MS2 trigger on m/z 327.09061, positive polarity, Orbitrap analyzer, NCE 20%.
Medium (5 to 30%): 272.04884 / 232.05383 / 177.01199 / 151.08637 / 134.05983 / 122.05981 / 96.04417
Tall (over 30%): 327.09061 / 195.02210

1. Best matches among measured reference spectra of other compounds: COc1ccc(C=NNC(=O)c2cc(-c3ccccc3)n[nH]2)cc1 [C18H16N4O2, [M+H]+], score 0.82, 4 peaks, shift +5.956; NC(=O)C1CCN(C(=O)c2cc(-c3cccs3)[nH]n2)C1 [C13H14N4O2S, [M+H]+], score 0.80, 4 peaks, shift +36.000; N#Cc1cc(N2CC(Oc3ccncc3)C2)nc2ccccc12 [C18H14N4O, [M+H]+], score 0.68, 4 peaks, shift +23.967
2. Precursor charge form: [M+H]+
3. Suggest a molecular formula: C16H14N4O2S
4. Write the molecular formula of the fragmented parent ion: C16H15N4O2S+
5. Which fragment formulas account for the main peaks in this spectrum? 232.05383 C11H10N3OS+, 177.01199 C8H5N2OS+, 151.08637 C8H11N2O+, 134.05983 C8H8NO+, 122.05981 C7H8NO+, 96.04417 C5H6NO+
6. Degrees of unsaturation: 12
7. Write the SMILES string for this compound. O=C(c1cc(-c2cccs2)[nH]n1)N1CC(Oc2cccnc2)C1
